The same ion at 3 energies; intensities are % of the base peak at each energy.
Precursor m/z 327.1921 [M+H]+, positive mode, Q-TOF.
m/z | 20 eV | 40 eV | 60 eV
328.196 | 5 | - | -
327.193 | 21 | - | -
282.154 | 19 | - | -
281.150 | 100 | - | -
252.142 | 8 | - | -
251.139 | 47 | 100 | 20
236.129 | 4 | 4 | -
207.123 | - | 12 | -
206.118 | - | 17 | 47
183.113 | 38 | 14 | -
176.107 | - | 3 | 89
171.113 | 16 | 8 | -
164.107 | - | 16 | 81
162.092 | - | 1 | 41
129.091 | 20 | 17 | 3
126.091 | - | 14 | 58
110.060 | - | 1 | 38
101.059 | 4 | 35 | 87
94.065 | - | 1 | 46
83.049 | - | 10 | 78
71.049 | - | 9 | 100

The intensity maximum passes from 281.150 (C14H21N2O4+) at low energy to 71.049 (C4H7O+) at high energy.
Predicted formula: C16H26N2O5. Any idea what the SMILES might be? CCOC1(C(=O)N2CC3COCCC3(C(N)=O)C2)CCOCC1. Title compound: (3aR,7aR)-2-(4-ethoxyoxane-4-carbonyl)-octahydropyrano[3,4-c]pyrrole-7a-carboxamide.
